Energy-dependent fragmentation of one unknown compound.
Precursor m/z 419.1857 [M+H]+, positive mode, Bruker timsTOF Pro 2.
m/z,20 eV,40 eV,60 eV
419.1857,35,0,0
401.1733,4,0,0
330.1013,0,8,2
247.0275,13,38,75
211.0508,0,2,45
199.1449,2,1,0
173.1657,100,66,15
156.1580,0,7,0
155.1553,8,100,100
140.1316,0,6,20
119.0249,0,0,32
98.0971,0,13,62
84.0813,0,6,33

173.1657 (C9H21N2O+) dominates at low energy and 155.1553 (C9H19N2+) at high energy.
Formula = C21H27ClN4O3
Smiles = CC1CN(C(=O)Nc2ccnc(Oc3ccccc3Cl)c2)CCN1CC(C)(C)O
